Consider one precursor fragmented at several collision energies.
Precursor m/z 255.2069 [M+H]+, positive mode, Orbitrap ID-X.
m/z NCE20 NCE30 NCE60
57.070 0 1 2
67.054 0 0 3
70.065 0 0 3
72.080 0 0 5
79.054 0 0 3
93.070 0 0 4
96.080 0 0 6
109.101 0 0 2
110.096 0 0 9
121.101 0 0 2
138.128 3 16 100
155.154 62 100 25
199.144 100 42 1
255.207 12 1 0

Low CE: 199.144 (C10H19N2O2+) most intense. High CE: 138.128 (C9H16N+) most intense.
{"fragments": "199.144 C10H19N2O2+, 155.154 C9H19N2+, 138.128 C9H16N+", "formula": "C14H26N2O2", "smiles": "CC(C)(C)OC(=O)N1CCCCC12CCCNC2"}
